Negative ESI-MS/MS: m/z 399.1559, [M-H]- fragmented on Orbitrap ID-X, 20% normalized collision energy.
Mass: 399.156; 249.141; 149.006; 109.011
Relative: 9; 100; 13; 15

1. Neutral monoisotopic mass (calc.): 400.1621
2. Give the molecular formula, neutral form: C22H25FN2O2S
3. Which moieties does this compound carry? amide; thioether; benzene ring; piperidine; aryl fluoride
4. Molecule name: N-[(3-FLUOROPHENYL)METHYL]-3-METHYL-1-[2-(PHENYLSULFANYL)ACETYL]PIPERIDINE-3-CARBOXAMIDE
5. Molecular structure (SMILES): CC1(C(=O)NCc2cccc(F)c2)CCCN(C(=O)CSc2ccccc2)C1
